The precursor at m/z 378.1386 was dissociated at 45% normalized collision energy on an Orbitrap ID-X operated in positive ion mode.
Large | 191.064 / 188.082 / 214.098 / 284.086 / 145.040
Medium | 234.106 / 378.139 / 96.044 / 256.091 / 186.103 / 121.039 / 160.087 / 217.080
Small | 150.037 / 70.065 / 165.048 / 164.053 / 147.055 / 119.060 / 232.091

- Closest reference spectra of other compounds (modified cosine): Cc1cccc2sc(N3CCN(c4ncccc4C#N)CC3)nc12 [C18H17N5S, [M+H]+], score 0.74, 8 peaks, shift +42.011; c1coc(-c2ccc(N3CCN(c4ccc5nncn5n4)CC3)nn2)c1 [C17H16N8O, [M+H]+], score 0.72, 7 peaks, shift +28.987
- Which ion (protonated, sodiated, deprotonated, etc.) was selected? [M+H]+
- Candidate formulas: C20H19N5OS (+0.8 ppm), C15H14F3N9 (-2.9 ppm), C18H24N3O2PS (-3.6 ppm); 51 CHNOPSFCl formulas within 5 ppm
- MolecularFormula: C20H19N5OS
- Give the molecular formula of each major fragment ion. 214.098 C12H12N3O+; 191.064 C10H11N2S+; 188.082 C10H10N3O+
- Assigned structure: Cc1cccc2sc(N3CCN(c4cc(=O)n5ccccc5n4)CC3)nc12
